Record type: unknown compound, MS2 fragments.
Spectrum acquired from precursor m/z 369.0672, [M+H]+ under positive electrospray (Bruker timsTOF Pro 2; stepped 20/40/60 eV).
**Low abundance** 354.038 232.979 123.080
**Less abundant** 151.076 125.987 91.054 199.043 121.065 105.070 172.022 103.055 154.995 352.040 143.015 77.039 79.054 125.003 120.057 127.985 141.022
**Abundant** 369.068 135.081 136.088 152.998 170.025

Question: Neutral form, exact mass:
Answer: 368.0598
Question: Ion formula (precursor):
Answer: C16H18ClN2O4S+
Question: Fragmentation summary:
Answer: 199.043 C9H11O3S+; 135.081 C9H11O+; 91.054 C7H7+
Question: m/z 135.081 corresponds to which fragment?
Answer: C9H11O+
Question: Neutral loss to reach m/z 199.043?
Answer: C7H7ClN2O
Question: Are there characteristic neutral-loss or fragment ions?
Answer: 77.039 = phenyl
Question: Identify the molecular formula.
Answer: C16H17ClN2O4S
Question: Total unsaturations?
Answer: 9
Question: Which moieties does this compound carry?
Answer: amide; methoxy; aniline nitrogen; sulfonamide; benzene ring; aryl chloride
Question: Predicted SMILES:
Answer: C(N)(=O)c1ccc(NS(=O)(=O)c2cc(C)c(OC)cc2C)cc1Cl
